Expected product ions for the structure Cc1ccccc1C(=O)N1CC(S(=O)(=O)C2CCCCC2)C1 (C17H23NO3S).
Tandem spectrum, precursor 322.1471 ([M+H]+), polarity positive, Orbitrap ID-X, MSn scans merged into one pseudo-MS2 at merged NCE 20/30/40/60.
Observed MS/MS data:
above 30% of base peak:
65.038	91.054	119.049
5-30%:
103.054	109.065	130.065	143.073	158.060	186.055	322.145
below 5%:
41.039	51.023	63.023	107.049	214.087	215.094
